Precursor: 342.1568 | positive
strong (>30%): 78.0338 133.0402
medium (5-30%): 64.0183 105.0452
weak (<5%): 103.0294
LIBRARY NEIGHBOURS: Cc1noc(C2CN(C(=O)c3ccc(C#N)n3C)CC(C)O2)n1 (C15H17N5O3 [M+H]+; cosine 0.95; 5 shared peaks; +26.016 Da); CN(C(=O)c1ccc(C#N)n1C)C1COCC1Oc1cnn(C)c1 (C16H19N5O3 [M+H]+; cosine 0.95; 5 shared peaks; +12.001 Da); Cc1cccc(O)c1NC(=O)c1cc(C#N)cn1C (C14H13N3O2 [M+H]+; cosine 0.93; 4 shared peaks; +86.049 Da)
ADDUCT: [M+H]+
CANDIDATE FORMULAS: C17H19N5O3 (+2.2 ppm), C15H21F2N5S (+2.8 ppm), C11H20N9O2P (+5.2 ppm), C12H28ClN5S2 (+6.0 ppm); 43 CHNOPSFCl formulas within 10 ppm
FORMULA: C17H19N5O3
PRECURSOR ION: C17H20N5O3+
FRAGMENTS: 133.0402 C7H5N2O+, 105.0452 C6H5N2+, 78.0338 C5H4N+, 64.0183 C4H2N+
SMILES: CC1CN(C(=O)c2ccc(C#N)n2C)CC(c2nc(C3CC3)no2)O1
INSTRUMENT: Bruker timsTOF Pro 2
COLLISION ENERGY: 60 eV
CCS: 180.4
